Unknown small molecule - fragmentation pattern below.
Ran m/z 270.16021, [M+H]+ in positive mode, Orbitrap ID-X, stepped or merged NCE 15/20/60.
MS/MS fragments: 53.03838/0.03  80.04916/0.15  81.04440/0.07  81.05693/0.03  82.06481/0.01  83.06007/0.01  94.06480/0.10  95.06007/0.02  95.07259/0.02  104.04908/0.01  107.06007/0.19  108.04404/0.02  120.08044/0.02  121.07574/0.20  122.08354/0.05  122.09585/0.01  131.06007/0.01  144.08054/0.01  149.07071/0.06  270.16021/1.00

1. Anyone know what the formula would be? C16H19N3O
2. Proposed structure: Cc1ccc(NC(=O)C2CC2c2cncn2C)cc1C
